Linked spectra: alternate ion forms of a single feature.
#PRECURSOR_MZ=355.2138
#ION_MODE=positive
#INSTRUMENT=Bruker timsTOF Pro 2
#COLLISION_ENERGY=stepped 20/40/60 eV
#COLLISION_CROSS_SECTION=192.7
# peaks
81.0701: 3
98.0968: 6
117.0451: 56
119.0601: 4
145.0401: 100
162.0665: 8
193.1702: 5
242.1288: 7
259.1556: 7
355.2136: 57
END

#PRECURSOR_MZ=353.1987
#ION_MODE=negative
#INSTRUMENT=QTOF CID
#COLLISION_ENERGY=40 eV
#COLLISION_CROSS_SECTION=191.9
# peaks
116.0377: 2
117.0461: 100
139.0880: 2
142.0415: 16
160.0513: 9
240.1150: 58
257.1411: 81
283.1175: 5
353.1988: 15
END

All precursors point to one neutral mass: 354.2065 from 355.2138 as [M+H]+; 354.2060 from 353.1987 as [M-H]-.
- What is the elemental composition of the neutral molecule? C20H26N4O2
- Can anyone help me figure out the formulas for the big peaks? from the [M-H]- precursor, 257.1411 C14H17N4O-, 240.1150 C14H14N3O-, 160.0513 C8H6N3O-, 142.0415 C8H4N3-, 117.0461 C7H5N2-
- SMILES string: c1(C(=O)NC2CCCCC2NC(=O)CC2(C)CC2)cnc2cc[nH]c2c1
